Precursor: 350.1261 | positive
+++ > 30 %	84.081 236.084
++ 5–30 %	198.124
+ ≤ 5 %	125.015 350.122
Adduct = [M+H]+
Candidate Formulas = C12H21Cl2N7O (+1.0 ppm), C17H20ClN3O3 (-1.4 ppm), C10H25ClFN5OS2 (+4.3 ppm); 38 CHNOPSFCl formulas within 5 ppm
Formula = C17H20ClN3O3
Fragments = 236.084 C13H15ClNO+; 198.124 C9H16N3O2+; 125.015 C7H6Cl+; 84.081 C5H10N+
Diagnostic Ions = 125.015 = chlorobenzyl; 84.081 = tetrahydropyridinium (piperidine type)
Groups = amide, methoxy, benzene ring, piperidine, aryl chloride
Smiles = O=C(Cc1ccccc1Cl)N1CCCCC1c1nc(COC)no1
Instrument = Orbitrap ID-X
Collision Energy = 20% (normalized)
